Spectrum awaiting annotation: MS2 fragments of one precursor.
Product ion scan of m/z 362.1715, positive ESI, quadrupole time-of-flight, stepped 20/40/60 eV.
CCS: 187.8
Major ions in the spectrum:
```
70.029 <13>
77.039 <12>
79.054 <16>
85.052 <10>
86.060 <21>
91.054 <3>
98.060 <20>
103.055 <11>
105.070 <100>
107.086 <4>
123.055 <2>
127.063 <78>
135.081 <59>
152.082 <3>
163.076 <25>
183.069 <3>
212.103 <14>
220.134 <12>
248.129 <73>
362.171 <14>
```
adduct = [M+H]+
formula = C18H23N3O5
rdbe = 9
groups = amide; methoxy; benzene ring; morpholine
smiles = COCc1nc(C2COCCN2C(=O)COc2c(C)cccc2C)no1
